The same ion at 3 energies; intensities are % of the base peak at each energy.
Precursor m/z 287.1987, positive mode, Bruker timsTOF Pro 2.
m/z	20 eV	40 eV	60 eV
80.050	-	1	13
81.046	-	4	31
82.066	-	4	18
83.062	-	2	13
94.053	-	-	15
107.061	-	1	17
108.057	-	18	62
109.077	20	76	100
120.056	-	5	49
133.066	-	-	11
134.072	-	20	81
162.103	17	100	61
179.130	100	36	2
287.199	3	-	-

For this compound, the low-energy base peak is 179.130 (C9H15N4+) and the high-energy base peak is 109.077 (C6H9N2+).
ADDUCT	[M+H]+
FRAGMENTS	179.130 C9H15N4+; 162.103 C9H12N3+; 134.072 C7H8N3+; 133.066 C7H7N3+; 120.056 C6H6N3+; 109.077 C6H9N2+; 108.057 C5H6N3+; 107.061 C6H7N2+
FORMULA	C15H22N6
SMILES	CC(NC1CCCN(c2cccnn2)C1)c1ccnn1C
